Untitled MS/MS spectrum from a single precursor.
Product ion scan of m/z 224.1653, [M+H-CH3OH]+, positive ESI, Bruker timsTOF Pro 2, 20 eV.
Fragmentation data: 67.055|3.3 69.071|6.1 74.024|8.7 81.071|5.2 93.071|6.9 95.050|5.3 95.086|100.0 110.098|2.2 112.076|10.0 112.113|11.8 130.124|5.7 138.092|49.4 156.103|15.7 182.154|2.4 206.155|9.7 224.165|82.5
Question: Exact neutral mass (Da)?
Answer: 255.1834
Question: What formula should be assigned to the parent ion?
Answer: C13H22NO2+
Question: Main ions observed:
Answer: 156.103 C8H14NO2+, 138.092 C8H12NO+, 112.113 C7H14N+, 112.076 C6H10NO+, 95.086 C7H11+
Question: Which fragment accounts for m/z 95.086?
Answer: C7H11+
Question: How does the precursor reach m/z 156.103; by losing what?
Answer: C5H8
Question: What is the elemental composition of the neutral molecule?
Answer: C14H25NO3
Question: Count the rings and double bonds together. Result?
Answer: 3
Question: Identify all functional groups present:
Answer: amide; alcohol; methoxy
Question: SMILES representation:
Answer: COC1(CC(=O)NCC2(CO)CCCC2)CCC1
